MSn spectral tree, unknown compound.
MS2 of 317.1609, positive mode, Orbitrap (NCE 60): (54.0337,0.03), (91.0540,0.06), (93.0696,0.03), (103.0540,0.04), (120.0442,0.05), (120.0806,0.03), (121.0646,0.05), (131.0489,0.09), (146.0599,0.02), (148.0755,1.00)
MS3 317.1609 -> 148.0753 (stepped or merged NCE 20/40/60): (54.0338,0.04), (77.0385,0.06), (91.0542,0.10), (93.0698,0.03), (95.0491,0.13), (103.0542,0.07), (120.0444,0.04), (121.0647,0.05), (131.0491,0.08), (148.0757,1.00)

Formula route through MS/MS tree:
C16H21N4O3+ -(C7H11N3O2)-> C9H10NO+
Adduct: [M+H]+
Formula: C16H20N4O3
Smiles: COCCn1cc(NC(=O)C2NCCOc3ccccc32)cn1
